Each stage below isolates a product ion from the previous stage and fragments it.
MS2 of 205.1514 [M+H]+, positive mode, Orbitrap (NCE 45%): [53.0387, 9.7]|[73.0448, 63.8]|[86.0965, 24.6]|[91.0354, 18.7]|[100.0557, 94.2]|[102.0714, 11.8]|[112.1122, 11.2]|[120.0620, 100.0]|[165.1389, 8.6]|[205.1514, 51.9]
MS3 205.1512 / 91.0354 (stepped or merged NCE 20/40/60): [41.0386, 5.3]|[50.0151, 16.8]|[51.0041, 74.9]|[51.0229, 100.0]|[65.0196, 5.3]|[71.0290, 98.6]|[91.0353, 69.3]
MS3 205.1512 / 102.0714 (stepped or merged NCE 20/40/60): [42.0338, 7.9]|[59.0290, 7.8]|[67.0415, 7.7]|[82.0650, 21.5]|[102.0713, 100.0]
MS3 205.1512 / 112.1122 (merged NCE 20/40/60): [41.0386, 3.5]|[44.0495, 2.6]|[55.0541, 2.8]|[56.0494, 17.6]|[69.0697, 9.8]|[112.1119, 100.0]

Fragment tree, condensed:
C10H19F2N2+, minus C6H14N2 gives C4H5F2+
C10H19F2N2+, minus C5H10FN gives C5H9FN+
C10H19F2N2+, minus C3H5F2N gives C7H14N+
{"formula": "C10H18F2N2", "name": "3',3'-Difluoro-1,4'-bipiperidine", "smiles": "FC1(F)CNCCC1N1CCCCC1"}
